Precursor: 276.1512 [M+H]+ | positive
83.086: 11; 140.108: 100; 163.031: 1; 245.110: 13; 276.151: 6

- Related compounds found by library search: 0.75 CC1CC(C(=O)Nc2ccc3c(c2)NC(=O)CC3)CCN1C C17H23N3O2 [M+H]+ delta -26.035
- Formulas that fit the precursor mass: C15H18FN3O (+1.9 ppm), C14H23ClFNO (-4.7 ppm), C15H21N3S (-6.2 ppm); 12 CHNOPSFCl formulas within 10 ppm
- Provide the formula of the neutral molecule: C15H18FN3O
- What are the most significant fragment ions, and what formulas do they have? 245.110 C14H14FN2O+; 140.108 C8H14NO+; 83.086 C6H11+
- What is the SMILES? CNC(=O)C1CCC(Nc2cccc(F)c2C#N)CC1
- Instrument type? Bruker timsTOF Pro 2
- CE: 20 eV
- Collision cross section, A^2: 162.1
